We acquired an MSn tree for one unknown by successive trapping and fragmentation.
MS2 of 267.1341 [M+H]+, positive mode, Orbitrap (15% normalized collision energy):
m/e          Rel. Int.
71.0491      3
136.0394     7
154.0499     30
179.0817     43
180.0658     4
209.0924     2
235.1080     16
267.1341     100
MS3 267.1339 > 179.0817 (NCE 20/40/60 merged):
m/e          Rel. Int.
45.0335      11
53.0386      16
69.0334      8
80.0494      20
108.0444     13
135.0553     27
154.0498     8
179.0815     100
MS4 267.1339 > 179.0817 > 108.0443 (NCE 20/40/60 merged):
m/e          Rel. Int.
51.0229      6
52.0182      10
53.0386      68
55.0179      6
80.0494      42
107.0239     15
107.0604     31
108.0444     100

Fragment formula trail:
C13H19N2O4+ -(C4H8O2)-> C9H11N2O2+ -(C3H5NO)-> C6H6NO+
- What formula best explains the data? C13H18N2O4
- Putative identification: 4-(5-cyclopropyl-1,3-oxazole-4-carbonyl)-2-(methoxymethyl)morpholine
- Any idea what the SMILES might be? COCC1CN(C(=O)c2ncoc2C2CC2)CCO1
